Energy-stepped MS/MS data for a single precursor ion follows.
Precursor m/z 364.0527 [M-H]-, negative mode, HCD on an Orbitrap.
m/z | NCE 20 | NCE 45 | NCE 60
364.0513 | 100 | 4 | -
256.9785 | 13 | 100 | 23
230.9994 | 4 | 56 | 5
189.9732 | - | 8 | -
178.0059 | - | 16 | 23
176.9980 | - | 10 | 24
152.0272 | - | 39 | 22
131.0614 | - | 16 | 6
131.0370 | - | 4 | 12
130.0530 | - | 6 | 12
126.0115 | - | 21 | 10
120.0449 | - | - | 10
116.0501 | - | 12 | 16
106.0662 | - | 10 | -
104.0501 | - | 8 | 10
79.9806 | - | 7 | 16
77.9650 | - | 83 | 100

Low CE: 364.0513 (C16H15ClN3O3S-) most intense. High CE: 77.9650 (NO2S-) most intense.
{"formula": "C16H16ClN3O3S", "class": "Diazanaphthalenes / Benzodiazines", "smiles": "c1c2c(cc(Cl)c1S(N)(=O)=O)NC(C)N(c1ccccc1C)C2=O", "name": "BIDD:GT0410"}
